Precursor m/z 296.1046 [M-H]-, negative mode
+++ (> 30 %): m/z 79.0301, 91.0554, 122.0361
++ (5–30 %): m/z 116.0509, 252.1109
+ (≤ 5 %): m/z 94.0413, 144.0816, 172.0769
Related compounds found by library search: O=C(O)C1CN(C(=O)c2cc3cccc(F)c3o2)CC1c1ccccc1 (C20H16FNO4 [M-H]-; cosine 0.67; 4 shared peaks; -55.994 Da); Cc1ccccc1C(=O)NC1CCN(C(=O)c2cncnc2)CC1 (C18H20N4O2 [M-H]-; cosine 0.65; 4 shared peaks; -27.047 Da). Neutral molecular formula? C16H15N3O3. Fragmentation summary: 122.0361 C5H4N3O-; 116.0509 C8H6N-; 91.0554 C7H7-; 79.0301 C4H3N2-. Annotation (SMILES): O=C(O)c1nccnc1C(=O)NC1CCCc2ccccc21. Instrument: Bruker timsTOF Pro 2. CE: 40 eV. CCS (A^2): 171.4.
